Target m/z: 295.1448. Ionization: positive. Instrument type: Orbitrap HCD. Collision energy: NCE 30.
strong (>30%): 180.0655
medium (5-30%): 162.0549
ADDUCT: [M+H]+
CANDIDATE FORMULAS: C11H18N8S (0.0 ppm), C18H18N2O2 (+2.4 ppm), C8H19FN8OS (-3.9 ppm); 14 CHNOPSFCl formulas within 5 ppm
FORMULA: C18H18N2O2
FRAGMENTS: 162.0549 C9H8NO2+
SMILES: CC1CN(C(=O)c2cccn(C3CC3)c2=O)c2ccccc21
